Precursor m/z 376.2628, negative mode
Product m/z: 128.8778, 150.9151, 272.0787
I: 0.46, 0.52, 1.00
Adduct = [M+Cl]-
Candidate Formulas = C20H39NO3 (+1.2 ppm)
Formula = C20H39NO3
Rdbe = 2
Instrument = Orbitrap ID-X
Collision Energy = 60% (normalized)
